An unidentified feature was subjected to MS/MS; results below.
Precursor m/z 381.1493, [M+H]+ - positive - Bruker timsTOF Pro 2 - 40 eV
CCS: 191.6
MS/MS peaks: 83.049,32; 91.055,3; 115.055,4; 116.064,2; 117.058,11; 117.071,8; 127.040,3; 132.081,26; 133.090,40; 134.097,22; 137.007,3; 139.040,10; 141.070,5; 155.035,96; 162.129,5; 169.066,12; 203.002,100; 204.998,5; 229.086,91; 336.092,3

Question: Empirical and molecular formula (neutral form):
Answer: C18H24N2O5S
Question: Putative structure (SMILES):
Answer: COC(=O)c1cc(S(=O)(=O)NC(C)C(c2ccccc2)N(C)C)c(C)o1
